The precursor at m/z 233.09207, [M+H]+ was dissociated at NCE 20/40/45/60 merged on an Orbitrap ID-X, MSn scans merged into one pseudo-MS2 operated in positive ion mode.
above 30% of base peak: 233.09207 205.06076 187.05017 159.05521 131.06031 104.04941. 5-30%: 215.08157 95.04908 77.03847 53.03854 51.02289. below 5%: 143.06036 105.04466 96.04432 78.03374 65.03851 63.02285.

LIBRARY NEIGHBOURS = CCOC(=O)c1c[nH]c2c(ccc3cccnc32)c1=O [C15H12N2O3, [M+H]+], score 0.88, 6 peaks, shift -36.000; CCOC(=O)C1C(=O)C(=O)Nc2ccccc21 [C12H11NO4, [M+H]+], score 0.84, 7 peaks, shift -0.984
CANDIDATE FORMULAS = C12H12N2O3 (0.0 ppm), C10H14F2N2S (+0.9 ppm), C7H15F3N2OS (-4.0 ppm), C6H13N6O2P (+4.5 ppm), C9H13FN2O4 (-4.9 ppm); 8 CHNOPSFCl formulas within 5 ppm
FORMULA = C12H12N2O3
NP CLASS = Alkaloids; Nicotinic acid alkaloids; Pyridine alkaloids
SMILES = CCn1cc(C(=O)O)c(=O)c2ccc(C)nc21
NAME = nalidixic acid
